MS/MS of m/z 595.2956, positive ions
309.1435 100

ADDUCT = [2M+Na]+
NEUTRAL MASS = 286.1542
FORMULA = C14H18N6O
FRAGMENTS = 309.1435 C14H18N6NaO+
INSTRUMENT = Bruker timsTOF Pro 2
COLLISION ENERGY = 20 eV
CCS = 236.3
